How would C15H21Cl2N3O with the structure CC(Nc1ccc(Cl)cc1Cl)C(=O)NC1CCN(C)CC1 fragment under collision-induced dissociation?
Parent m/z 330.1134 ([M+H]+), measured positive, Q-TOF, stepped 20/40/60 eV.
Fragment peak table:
m/z 98.097 / 47 C6H12N+ | 115.123 / 10 C6H15N2+ | 117.058 / 11 C8H7N+ | 118.065 / 16 C8H8N+ | 152.027 / 20 C8H7ClN+ | 153.035 / 29 | 154.029 / 9 | 188.003 / 100 C8H8Cl2N+ | 330.114 / 92 C15H22Cl2N3O+
